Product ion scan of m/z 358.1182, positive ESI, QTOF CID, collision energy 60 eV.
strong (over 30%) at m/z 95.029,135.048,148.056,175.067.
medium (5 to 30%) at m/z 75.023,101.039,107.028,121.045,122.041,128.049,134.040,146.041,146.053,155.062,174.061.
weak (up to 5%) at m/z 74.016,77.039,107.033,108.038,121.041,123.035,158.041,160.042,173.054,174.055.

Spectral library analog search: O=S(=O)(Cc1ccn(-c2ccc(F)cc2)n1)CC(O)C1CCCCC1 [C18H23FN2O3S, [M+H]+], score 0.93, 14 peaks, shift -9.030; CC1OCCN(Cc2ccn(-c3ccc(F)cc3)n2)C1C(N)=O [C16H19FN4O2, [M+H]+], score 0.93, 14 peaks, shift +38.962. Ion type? [M+H]+. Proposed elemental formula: C16H15F4N3O2. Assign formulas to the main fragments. 148.056 C6H8F2NO+, 146.041 C9H5FN+, 95.029 C6H4F+. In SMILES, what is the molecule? O=C(O)C1CN(Cc2ccn(-c3ccc(F)cc3)n2)CC1C(F)(F)F.
